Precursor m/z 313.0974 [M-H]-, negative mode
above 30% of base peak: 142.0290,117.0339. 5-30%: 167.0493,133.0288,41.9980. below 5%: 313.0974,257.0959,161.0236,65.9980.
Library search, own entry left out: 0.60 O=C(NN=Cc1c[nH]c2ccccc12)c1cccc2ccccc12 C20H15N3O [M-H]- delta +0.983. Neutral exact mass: 314.1055. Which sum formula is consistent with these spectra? C20H14N2O2. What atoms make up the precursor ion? C20H13N2O2-. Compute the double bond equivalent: 15. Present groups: amide, benzene ring, furan. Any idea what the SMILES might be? c1cccc2cc(C(=O)NN=Cc3cccc4ccccc34)oc12. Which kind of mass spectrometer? Orbitrap ID-X. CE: 45% (normalized).
